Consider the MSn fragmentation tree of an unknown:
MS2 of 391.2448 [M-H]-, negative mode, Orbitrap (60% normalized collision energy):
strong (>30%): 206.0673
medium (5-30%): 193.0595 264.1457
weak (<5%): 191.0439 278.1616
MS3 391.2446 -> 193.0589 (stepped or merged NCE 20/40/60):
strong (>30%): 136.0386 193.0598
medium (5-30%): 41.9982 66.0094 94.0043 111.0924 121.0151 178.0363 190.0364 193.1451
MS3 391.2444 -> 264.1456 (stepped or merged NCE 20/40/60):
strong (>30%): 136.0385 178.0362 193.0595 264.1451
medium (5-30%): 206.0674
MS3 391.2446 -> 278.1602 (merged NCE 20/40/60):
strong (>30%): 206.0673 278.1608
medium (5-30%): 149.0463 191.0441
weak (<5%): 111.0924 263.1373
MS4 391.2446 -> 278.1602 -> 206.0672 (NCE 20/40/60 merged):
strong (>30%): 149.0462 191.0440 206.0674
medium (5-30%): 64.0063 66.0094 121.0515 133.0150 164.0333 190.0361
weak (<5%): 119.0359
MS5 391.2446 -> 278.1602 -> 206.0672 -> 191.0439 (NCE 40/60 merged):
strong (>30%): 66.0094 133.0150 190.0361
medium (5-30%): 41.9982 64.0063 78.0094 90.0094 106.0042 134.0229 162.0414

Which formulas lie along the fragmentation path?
C19H31N6O3- -(C7H13NO)-> C12H18N5O2-
C19H31N6O3- -(C6H11NO)-> C13H20N5O2- -(C5H12)-> C8H8N5O2- -(CH3)-> C7H5N5O2-
Elemental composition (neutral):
C19H32N6O3
What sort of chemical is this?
Purines and purine derivatives
Structure, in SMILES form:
CC(C)CCNC(=O)Cn1c(NCCC(C)C)nc2c1c(=O)n(C)c(=O)n2C
